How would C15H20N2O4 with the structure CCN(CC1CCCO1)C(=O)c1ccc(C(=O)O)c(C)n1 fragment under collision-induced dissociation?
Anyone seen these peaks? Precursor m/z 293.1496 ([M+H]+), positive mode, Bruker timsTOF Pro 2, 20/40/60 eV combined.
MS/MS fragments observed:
large, 30-100% | 293.1500 [C15H21N2O4+], 136.0398 [C7H6NO2+]
medium, 5-30% | 209.0926 [C10H13N2O3+], 118.0292 [C7H4NO+], 163.0509 [C8H7N2O2+], 112.1125 [C7H14N+], 90.0338 [C6H4N+], 191.0823 [C10H11N2O2+], 93.0336 [C6H5O+], 108.0447 [C6H6NO+], 85.0650 [C5H9O+]
small, 0-5% | 80.0495 [C5H6N+], 84.0807 [C5H10N+], 94.0291 [C5H4NO+], 164.0349 [C8H6NO3+], 67.0542 [C5H7+], 221.0925 [C11H13N2O3+]
